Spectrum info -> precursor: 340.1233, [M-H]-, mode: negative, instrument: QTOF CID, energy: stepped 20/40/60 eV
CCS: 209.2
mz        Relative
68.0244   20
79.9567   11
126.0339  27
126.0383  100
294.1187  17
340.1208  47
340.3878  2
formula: C17H19N5OS
precursor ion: C17H18N5OS-
fragments: 126.0383 C6H8NS-, 126.0339 C9H4N-, 68.0244 C2H2N3-
smiles: CCCc1ncc(C(=O)NCc2ccccc2Cn2cncn2)s1
